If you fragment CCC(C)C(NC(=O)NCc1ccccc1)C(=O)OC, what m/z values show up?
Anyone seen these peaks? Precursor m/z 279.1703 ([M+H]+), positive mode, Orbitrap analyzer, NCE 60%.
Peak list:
86.096 (100), 69.070 (30), 44.049 (13), 91.054 (8)
